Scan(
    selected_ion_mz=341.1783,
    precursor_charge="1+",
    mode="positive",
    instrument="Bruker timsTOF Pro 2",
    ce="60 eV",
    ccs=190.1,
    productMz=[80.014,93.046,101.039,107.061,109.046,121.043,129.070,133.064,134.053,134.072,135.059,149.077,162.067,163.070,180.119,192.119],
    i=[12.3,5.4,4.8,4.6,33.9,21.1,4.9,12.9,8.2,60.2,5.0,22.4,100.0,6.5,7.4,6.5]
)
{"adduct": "[M+H]+", "precursor_ion": "C19H22FN4O+", "fragments": "162.067 C8H8N3O+; 149.077 C10H10F+; 109.046 C7H6F+", "diagnostic_ions": "109.046 = fluorobenzyl", "formula": "C19H21FN4O", "groups": "methoxy; tertiary amine; benzene ring; pyridine; piperidine; imidazole; aryl fluoride", "smiles": "COc1ccc2nc(CN3CCC(c4cccc(F)c4)CC3)[nH]c2n1", "name": "4-(3-fluorophenyl)-1-({5-methoxy-3H-imidazo[4,5-b]pyridin-2-yl}methyl)piperidine"}
